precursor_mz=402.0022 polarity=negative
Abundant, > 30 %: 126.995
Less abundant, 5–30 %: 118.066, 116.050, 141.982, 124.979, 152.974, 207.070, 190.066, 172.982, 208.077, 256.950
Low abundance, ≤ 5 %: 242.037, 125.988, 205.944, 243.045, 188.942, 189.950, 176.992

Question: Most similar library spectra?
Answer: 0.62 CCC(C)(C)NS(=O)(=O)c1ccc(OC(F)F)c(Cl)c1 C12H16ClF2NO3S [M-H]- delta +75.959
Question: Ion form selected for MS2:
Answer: [M-H]-
Question: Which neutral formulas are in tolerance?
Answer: C16H12ClF2NO5S (+0.5 ppm), C15H10ClF3N3O3P (-1.4 ppm), C11H12ClF6NO4S (+3.7 ppm), C18H11FNO5PS (+3.8 ppm), C11H8F2N7O4PS (+7.6 ppm); 224 CHNOPSFCl formulas within 10 ppm
Question: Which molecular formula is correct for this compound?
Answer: C16H12ClF2NO5S
Question: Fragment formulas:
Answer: 126.995 C6H4ClO-, 124.979 C6H2ClO-, 118.066 C8H8N-, 116.050 C8H6N-
Question: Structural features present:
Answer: carboxylic acid, aniline nitrogen, sulfonamide, benzene ring, aryl chloride
Question: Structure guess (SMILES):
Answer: N1(S(=O)(=O)c2ccc(OC(F)F)c(Cl)c2)CCc2cccc(C(=O)O)c21
Question: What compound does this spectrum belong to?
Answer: 1-[3-chloro-4-(difluoromethoxy)benzenesulfonyl]-2,3-dihydro-1H-indole-7-carboxylic acid
Question: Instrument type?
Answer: Bruker timsTOF Pro 2
Question: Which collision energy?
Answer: 60 eV
Question: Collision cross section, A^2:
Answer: 183.9
